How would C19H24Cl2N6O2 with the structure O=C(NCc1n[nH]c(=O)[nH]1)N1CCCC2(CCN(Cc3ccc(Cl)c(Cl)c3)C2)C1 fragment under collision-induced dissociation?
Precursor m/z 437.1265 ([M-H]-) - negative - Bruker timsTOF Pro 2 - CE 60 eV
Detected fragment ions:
139.0260	100	C4H3N4O2-
96.0209	35	C3H2N3O-
68.0153	7	C3H2NO-
191.0326	2
Collision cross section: 202.4
